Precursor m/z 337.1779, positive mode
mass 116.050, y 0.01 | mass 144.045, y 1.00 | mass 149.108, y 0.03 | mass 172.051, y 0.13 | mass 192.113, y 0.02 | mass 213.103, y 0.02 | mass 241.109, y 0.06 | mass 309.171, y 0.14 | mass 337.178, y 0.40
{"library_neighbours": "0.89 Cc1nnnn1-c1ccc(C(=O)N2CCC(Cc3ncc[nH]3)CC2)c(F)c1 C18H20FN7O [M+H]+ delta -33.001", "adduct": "[M+H]+", "candidate_formulas": "C18H20N6O (+2.3 ppm), C17H27F3OS (-8.5 ppm), C16H30Cl2N2O (-8.6 ppm); 39 CHNOPSFCl formulas within 10 ppm", "formula": "C18H20N6O", "precursor_ion": "C18H21N6O+", "fragments": "241.109 C13H13N4O+; 172.051 C9H6N3O+; 144.045 C9H6NO+", "smiles": "c1(C2CCCN2C(=O)c2ccc(-n3ccnn3)cc2)c(C)n[nH]c1C", "instrument": "Bruker timsTOF Pro 2", "collision_energy": "20 eV", "ccs": "186.2"}
